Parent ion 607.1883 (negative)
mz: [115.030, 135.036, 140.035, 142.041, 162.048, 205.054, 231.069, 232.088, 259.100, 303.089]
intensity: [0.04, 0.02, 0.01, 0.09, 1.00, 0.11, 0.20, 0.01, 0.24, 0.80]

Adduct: [2M-H]-
Formula: C14H13FN4O3
Fragments: 303.089 C14H12FN4O3-; 259.100 C13H12FN4O-; 162.048 C8H5FN3-
Smiles: O=C(NC1CC(C(=O)O)C1)c1ccc(-n2cncn2)c(F)c1
Name: (1s,3s)-3-[3-fluoro-4-(1H-1,2,4-triazol-1-yl)benzamido]cyclobutane-1-carboxylic acid
Instrument: Bruker timsTOF Pro 2
Collision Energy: 60 eV
Ccs: 236.2
